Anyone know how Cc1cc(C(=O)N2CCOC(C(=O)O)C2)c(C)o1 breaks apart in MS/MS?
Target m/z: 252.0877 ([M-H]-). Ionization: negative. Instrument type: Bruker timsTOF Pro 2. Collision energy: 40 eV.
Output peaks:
s (30-100%):
130.051 [C5H8NO3-]
m (5-30%):
95.050 [C6H7O-], 167.058 [C8H9NO3-]
Collision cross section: 172.5
